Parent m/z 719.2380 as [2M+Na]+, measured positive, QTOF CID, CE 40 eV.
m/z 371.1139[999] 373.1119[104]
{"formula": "C18H21ClN2O3"}
